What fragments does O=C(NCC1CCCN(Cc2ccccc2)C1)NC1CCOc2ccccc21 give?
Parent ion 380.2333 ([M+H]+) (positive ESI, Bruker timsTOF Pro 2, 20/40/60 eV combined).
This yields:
#MZ Abund annotation
77.039 2 C6H5+
79.055 2 C6H7+
91.055 44 C7H7+
96.081 2 C6H10N+
103.055 3 C8H7+
105.070 28 C8H9+
133.066 48 C9H9O+
188.144 9 C13H18N+
205.171 18 C13H21N2+
231.150 72 C14H19N2O+
248.176 8 C14H22N3O+
380.234 100 C23H30N3O2+
